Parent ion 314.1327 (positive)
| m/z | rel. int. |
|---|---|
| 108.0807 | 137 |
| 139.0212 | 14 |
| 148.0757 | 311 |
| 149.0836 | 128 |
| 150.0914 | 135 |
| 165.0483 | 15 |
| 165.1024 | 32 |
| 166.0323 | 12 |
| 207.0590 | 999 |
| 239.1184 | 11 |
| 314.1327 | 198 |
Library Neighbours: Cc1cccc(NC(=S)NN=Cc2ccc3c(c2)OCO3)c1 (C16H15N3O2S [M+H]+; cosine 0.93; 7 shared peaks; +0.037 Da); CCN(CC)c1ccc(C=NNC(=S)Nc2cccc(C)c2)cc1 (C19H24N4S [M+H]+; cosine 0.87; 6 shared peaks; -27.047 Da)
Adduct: [M+H]+
Formula: C17H19N3OS
Fragments: 207.0590 C10H11N2OS+, 150.0914 C9H12NO+, 149.0836 C9H11NO+, 148.0757 C9H10NO+, 108.0807 C7H10N+
Rdbe: 10
Smiles: COc1ccc(C(C)=NNC(=S)Nc2cccc(C)c2)cc1
Instrument: Orbitrap ID-X
Collision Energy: NCE 20
